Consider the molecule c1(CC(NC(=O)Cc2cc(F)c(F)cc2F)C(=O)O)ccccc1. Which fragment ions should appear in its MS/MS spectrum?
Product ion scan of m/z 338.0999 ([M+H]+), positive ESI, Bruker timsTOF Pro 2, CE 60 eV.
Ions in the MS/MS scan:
77.0391 200 C6H5+
79.0543 31 C6H7+
91.0546 91 C7H7+
93.0705 115
101.0204 21
102.0465 21 C8H6+
103.0549 793
120.0814 999
125.0199 110 C7H3F2+
145.0263 912 C7H4F3+
CCS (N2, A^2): 167.0
